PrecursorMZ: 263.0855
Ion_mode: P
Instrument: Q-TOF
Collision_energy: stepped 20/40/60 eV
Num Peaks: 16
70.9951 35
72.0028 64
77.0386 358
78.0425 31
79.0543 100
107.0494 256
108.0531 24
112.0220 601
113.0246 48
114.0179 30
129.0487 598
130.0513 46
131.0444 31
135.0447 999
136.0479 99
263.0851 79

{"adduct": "[M+H]+", "candidate_formulas": "C13H14N2O2S (+2.4 ppm), C12H19ClO2S (-4.6 ppm), C6H17ClFN4O2P (+7.8 ppm), C6H14F3N4O2P (-9.2 ppm); 33 CHNOPSFCl formulas within 10 ppm", "formula": "C13H14N2O2S", "fragments": "135.0447 C8H7O2+; 129.0487 C5H9N2S+; 112.0220 C5H6NS+", "smiles": "Cc1ccc(O)c(C(=O)NCc2nc(C)cs2)c1"}
